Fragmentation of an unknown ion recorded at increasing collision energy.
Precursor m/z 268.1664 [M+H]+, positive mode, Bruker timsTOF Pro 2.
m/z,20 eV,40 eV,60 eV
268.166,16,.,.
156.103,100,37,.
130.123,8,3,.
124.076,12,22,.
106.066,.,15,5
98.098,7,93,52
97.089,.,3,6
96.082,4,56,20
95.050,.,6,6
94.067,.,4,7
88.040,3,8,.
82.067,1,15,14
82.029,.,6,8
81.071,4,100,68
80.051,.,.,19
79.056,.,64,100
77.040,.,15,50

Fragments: 156.103 C8H14NO2+, 124.076 C7H10NO+, 106.066 C7H8N+, 98.098 C6H12N+, 96.082 C6H10N+, 82.067 C5H8N+, 81.071 C6H9+, 80.051 C5H6N+
Formula: C13H21N3O3
Name: N-(3,5-dimethyl-1,2-oxazol-4-yl)-4-(methoxymethyl)piperidine-1-carboxamide
Smiles: COCC1CCN(C(=O)Nc2c(C)noc2C)CC1
